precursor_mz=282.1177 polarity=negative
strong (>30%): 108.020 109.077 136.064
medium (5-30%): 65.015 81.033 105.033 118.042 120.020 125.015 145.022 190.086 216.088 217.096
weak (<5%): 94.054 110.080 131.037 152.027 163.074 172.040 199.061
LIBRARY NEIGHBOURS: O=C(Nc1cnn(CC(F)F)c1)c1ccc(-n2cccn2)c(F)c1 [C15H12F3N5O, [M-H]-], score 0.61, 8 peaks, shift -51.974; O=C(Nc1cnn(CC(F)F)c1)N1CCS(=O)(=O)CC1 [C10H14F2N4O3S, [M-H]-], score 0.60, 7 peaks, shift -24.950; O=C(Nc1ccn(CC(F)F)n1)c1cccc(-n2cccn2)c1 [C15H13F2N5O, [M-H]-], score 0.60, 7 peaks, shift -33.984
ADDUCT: [M-H]-
FORMULA: C12H15F2N5O
SMILES: CC(C)c1cc(C(=O)Nc2cnn(CC(F)F)c2)n[nH]1
NAME: N-[1-(2,2-difluoroethyl)-1H-pyrazol-4-yl]-5-(propan-2-yl)-1H-pyrazole-3-carboxamide
INSTRUMENT: Bruker timsTOF Pro 2
COLLISION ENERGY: 40 eV
CCS: 169.9
